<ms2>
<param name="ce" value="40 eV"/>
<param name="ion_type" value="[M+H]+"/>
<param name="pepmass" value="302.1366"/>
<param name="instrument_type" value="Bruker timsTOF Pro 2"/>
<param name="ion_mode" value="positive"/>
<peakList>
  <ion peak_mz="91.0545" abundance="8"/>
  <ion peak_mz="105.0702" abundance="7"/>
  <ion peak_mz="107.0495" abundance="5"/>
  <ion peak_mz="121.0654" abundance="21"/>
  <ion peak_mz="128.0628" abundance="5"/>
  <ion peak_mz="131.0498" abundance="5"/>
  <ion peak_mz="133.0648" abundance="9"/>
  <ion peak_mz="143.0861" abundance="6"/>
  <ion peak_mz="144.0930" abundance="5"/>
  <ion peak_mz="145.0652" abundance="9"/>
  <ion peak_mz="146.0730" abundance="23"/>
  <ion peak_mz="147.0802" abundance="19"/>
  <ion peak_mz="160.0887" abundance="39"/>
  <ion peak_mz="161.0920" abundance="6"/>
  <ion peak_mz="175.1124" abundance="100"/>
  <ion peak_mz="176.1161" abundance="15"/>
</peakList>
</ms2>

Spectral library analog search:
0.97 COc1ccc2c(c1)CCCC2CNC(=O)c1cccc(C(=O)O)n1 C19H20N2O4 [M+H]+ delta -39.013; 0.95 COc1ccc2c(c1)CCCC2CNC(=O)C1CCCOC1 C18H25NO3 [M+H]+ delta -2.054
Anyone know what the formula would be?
C15H18F3NO2
MS2 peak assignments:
160.0887 C11H12O+; 147.0802 C10H11O+; 146.0730 C10H10O+
Which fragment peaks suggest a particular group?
91.0545 = benzyl/tropylium
SMILES:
COc1ccc2c(c1)CCCC2CNC(=O)CC(F)(F)F
